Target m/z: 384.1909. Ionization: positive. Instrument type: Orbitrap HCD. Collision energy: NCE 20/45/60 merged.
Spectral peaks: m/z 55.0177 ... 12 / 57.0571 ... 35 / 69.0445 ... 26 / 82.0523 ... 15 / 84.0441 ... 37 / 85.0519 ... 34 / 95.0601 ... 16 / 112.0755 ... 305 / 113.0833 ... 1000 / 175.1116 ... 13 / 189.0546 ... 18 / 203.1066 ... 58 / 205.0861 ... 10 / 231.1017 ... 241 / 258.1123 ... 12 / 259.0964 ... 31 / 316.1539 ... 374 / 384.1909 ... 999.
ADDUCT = [M+H]+
FORMULA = C21H25N3O4
SMILES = c1cc2c(CCC)cc(=O)oc2cc1OC(C)C(=O)NCCCn1ccnc1
